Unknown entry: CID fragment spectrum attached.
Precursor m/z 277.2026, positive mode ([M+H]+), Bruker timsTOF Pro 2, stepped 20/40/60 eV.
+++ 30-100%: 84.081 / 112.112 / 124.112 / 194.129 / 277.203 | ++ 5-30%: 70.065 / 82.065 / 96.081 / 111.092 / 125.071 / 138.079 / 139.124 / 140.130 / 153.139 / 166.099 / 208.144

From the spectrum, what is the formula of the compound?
C15H24N4O
Connectivity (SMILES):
CCc1cc(O)nc(CN(CC2CCCN2)C2CC2)n1
